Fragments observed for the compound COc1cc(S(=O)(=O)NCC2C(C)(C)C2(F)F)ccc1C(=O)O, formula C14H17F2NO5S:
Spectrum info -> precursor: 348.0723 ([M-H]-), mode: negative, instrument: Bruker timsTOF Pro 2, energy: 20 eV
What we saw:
171.013:5 186.024:21 254.086:10 264.071:3 284.079:7 304.083:100 348.073:9
CCS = 174.2
